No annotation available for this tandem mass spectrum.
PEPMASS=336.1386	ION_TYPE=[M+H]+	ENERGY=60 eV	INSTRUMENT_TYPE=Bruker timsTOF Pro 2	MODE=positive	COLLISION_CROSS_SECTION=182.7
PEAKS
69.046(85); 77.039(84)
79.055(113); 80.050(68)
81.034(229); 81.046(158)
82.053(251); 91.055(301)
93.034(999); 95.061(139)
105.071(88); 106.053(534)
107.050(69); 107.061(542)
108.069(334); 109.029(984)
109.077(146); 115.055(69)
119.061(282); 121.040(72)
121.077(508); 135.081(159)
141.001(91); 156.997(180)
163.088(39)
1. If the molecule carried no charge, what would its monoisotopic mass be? 335.1304
2. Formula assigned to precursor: C16H22N3O3S+
3. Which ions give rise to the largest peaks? 121.077 C7H9N2+; 108.069 C6H8N2+; 107.061 C6H7N2+; 106.053 C6H6N2+; 93.034 C6H5O+
4. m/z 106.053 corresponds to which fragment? C6H6N2+
5. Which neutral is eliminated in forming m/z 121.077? C9H13NO3S
6. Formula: C16H21N3O3S
7. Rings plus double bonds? 8
8. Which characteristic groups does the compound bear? sulfonamide, benzene ring, pyrrolidine, imidazole
9. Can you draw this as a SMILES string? CCCOc1ccc(S(=O)(=O)N2CCCC2c2ncc[nH]2)cc1
